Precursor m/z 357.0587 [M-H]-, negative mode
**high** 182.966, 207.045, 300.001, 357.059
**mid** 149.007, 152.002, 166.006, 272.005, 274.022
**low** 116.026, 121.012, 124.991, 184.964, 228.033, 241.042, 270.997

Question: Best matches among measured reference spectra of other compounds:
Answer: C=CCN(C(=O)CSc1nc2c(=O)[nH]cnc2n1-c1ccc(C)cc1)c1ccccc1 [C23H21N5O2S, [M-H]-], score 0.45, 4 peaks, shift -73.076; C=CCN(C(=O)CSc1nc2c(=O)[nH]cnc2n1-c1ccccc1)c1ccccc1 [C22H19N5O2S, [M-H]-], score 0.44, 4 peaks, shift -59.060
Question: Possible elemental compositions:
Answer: C17H15ClN4OS (+1.3 ppm), C16H17Cl2FN2O2 (+2.4 ppm), C14H15FN2O6S (+7.0 ppm); 145 CHNOPSFCl formulas within 10 ppm
Question: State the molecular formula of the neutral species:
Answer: C17H15ClN4OS
Question: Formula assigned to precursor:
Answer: C17H14ClN4OS-
Question: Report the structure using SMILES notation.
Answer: S(c1nc2ncc(Cl)cc2[nH]1)C(C(=O)NC1CC1)c1ccccc1
Question: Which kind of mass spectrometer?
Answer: Bruker timsTOF Pro 2
Question: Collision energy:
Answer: 20/40/60 eV combined
Question: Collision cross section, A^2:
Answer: 184.0
